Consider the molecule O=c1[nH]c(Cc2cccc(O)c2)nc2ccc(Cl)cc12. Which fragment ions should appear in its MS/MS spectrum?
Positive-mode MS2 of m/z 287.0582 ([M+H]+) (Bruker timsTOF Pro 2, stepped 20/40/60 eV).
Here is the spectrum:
m/e;Height %;annotation
287.0590;100;C15H12ClN2O2+
193.0169;5;C9H6ClN2O+
166.0061;9;
163.0065;14;C8H4ClN2+
135.9955;6;
107.0497;26;C7H7O+
77.0395;9;C6H5+
CCS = 166.2
